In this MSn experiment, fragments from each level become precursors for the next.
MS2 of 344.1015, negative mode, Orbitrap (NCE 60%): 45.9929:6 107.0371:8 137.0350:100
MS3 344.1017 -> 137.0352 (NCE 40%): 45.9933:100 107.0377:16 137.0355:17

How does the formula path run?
C14H19ClN3O5- -(C8H14ClNO3)-> C6H5N2O2-
Question: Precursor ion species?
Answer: [M+Cl]-
Question: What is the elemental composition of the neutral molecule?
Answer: C14H19N3O5
Question: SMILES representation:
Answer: O=C(CCN1CC(O)CC1CO)Nc1ccccc1[N+](=O)[O-]
